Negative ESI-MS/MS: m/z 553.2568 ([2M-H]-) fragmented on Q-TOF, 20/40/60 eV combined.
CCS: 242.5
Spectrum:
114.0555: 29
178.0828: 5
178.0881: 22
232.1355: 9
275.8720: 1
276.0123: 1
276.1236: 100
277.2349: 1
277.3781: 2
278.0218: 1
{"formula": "C15H19NO4", "groups": "carboxylic acid, amide, methoxy, benzene ring, pyrrolidine", "smiles": "COc1cccc(CCC(=O)N2CCC(C(=O)O)C2)c1"}
